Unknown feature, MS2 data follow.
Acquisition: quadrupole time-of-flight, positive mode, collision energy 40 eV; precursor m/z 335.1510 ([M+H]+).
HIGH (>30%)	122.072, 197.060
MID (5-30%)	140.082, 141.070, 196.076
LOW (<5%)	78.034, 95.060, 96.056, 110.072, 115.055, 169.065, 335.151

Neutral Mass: 334.1430
Precursor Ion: C19H19N4O2+
Formula: C19H18N4O2
Smiles: c1ccccc1Oc1ccc(C(=O)NC2CCc3ncnn3C2)cc1
